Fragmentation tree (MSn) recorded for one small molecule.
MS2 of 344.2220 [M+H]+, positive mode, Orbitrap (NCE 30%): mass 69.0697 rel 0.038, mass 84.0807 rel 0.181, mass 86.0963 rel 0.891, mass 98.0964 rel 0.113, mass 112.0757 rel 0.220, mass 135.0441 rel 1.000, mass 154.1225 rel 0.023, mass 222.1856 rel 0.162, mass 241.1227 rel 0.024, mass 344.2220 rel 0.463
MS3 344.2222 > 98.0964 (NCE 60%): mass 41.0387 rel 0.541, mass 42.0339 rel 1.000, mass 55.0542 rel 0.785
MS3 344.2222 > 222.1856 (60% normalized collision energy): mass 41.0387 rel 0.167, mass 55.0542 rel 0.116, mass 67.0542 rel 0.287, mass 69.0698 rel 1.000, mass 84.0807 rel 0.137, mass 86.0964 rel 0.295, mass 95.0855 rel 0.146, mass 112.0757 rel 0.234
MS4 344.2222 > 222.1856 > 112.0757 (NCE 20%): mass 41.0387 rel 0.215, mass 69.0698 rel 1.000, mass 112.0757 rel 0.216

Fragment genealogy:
C21H30NO3+ -(C15H18O3)-> C6H12N+
C21H30NO3+ -(C7H6O2)-> C14H24NO+ -(C8H14)-> C6H10NO+
1. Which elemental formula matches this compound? C21H29NO3
2. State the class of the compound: Benzodioxoles
3. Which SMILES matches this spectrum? C1CCCCN1C(=O)CCCCCCC=Cc1ccc2c(c1)OCO2
4. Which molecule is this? Piperoleine B
5. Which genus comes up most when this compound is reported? Piper
